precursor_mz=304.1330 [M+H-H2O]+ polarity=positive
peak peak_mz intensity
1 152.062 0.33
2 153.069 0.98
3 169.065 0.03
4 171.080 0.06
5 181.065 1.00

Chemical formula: C20H19NO3. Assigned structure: CC(O)(CNC(=O)c1ccc(-c2ccccc2)cc1)c1ccco1. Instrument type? Orbitrap ID-X. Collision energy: 60% (normalized).
